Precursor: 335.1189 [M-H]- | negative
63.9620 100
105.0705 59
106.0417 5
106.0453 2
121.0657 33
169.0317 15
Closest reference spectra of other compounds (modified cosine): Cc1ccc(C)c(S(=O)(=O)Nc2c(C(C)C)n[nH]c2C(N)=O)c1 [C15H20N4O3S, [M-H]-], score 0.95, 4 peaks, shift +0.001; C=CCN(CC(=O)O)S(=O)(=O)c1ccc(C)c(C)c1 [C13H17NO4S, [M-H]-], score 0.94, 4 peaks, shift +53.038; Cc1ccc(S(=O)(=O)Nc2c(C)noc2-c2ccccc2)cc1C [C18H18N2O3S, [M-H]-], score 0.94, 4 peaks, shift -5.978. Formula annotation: C15H20N4O3S. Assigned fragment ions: 169.0317 C8H9O2S-; 106.0417 C5H4N3-; 105.0705 C8H9-; 63.9620 O2S-. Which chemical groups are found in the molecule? amide; sulfonamide; benzene ring; pyrazole. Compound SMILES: CCc1cccc(S(=O)(=O)Nc2c(C(C)C)n[nH]c2C(N)=O)c1. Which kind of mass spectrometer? Bruker timsTOF Pro 2. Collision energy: 60 eV. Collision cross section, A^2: 174.7.
